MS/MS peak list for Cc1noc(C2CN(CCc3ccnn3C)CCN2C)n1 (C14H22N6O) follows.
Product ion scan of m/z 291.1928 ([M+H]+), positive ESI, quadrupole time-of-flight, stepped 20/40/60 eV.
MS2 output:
mz = [70.0660, 82.0659, 83.0610, 96.0686, 98.0842, 109.0764, 111.0921, 195.1247, 207.1611];
height = [2, 8, 7, 2, 4, 6, 100, 4, 63];
ann = ["C4H8N+", "C5H8N+", "C4H7N2+", "C5H8N2+", "C5H10N2+", "C6H9N2+", "C6H11N2+", "C9H15N4O+", "C11H19N4+"]
